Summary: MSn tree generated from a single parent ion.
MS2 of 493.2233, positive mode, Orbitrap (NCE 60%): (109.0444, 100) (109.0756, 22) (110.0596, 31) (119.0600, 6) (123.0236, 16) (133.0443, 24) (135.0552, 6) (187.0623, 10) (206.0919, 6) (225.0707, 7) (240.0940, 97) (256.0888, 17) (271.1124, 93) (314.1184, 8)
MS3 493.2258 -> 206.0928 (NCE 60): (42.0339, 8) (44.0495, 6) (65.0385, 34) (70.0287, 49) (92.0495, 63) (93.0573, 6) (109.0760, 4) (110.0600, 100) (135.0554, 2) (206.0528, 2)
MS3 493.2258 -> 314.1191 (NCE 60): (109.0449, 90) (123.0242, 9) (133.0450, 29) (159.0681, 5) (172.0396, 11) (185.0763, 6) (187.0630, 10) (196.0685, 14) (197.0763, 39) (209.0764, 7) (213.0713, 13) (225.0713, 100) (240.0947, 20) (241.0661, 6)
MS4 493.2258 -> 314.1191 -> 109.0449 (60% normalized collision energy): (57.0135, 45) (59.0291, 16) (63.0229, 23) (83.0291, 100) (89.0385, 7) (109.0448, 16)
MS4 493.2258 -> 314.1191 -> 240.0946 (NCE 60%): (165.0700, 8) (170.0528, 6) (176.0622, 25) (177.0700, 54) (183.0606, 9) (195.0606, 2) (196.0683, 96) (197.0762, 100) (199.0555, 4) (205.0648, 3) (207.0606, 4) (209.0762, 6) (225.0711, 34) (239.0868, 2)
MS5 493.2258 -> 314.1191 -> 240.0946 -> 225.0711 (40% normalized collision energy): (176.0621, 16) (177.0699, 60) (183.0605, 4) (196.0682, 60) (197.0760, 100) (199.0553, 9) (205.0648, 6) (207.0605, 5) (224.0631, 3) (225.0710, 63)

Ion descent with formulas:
C27H30FN4O4+ -(C17H18FNO2)-> C10H12N3O2+
C27H30FN4O4+ -(C9H13N3O)-> C18H17FNO3+ -(C11H11NO3)-> C7H6F+
C27H30FN4O4+ -(C9H13N3O)-> C18H17FNO3+ -(C2H4NO2)-> C16H13FO+ -(CH3)-> C15H10FO+
Q: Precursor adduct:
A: [M+H]+
Q: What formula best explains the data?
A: C27H29FN4O4
Q: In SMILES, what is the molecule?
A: COc1cc2c(cc1OC)C(c1ccc(F)cc1)N(C(=O)NC(C)C(=O)NCc1ccccn1)CC2
